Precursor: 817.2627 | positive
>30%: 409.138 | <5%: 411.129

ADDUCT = [2M+H]+
FORMULA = C18H24N4O3S2
PRECURSOR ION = C36H49N8O6S4+
RDBE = 9
INSTRUMENT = Bruker timsTOF Pro 2
COLLISION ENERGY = 20 eV
CCS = 278.4
